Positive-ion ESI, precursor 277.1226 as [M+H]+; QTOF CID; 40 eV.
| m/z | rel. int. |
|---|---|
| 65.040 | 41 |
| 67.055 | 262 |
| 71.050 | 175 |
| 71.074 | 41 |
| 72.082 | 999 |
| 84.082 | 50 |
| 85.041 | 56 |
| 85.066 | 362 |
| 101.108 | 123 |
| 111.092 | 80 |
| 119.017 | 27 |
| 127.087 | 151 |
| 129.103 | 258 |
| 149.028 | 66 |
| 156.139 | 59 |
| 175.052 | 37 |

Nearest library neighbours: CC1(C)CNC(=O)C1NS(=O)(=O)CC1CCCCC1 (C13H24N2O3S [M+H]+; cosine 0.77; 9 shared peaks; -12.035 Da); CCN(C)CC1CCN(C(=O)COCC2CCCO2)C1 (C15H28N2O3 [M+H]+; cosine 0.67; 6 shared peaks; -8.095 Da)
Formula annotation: C11H20N2O4S
Fragment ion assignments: 129.103 C6H13N2O+; 127.087 C6H11N2O+; 111.092 C6H11N2+; 101.108 C5H13N2+; 85.066 C5H9O+; 72.082 C4H10N+; 71.050 C4H7O+; 67.055 C5H7+
Present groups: lactam, sulfonamide
Structure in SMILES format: CC1(C)CNC(=O)C1NS(=O)(=O)CC1CCCO1
